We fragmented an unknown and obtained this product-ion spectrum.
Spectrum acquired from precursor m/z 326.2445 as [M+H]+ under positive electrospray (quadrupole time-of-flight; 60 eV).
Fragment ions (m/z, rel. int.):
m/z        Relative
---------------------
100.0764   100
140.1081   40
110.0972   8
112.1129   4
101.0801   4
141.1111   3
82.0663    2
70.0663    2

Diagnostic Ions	100.0764 = methylene-morpholinium; 70.0663 = pyrrolinium (proline/pyrrolidine immonium)
Formula	C17H31N3O3
Rdbe	4
Smiles	CC(C(=O)NCC1CCCO1)N1CCC(CN2CCOCC2)C1
